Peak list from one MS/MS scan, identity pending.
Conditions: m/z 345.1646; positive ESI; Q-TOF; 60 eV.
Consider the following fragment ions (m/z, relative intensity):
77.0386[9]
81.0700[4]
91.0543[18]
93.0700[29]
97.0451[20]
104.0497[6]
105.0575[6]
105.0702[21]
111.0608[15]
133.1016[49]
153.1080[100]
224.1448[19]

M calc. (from [M+H]+): 345.1646 - 1.0073 = 344.1573 Da
Taking C16H25FN2O3S from the 62 candidates at 10 ppm (+1.0 ppm error, RDBE 5).
Formulas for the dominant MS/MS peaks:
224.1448 C13H19FNO+, loss of C3H7NO2S
153.1080 C10H14F+, loss of C6H12N2O3S
133.1016 C10H13+, loss of C6H13FN2O3S
111.0608 C7H8F+, loss of C9H18N2O3S
105.0702 C8H9+, loss of C8H17FN2O3S
97.0451 C6H6F+, loss of C10H20N2O3S
93.0700 C7H9+, loss of C9H17FN2O3S
91.0543 C7H7+, loss of C9H19FN2O3S
77.0386 C6H5+, loss of C10H21FN2O3S
Structural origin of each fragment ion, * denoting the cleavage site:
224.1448 *CCNC(=O)C12CC3CC(CC(F)(C3)C1)C2
153.1080 *C12CC3CC(C1)CC(F)(C3)C2
133.1016 *C12CC3CC(C1)CC(*)(C3)C2
ID: O=C(NCCN1CCCS1(=O)=O)C12CC3CC(CC(F)(C3)C1)C2  FORMULA: C16H25FN2O3S
